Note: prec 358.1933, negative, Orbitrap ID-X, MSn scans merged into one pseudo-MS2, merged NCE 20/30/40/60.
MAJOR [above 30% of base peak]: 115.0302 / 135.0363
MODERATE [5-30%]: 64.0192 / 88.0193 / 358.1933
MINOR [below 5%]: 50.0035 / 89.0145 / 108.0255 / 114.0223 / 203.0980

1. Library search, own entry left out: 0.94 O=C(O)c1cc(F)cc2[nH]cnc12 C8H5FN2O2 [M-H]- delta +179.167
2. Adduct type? [M-H]-
3. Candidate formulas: C20H26FN3O2 (-0.9 ppm), C15H26F5N3O (+2.7 ppm), C14H32Cl2FN5 (-3.6 ppm); 19 CHNOPSFCl formulas within 5 ppm
4. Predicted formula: C20H26FN3O2
5. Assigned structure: COC1CCCC1CNC(=O)C1CCN(c2ccc(C#N)cc2F)CC1
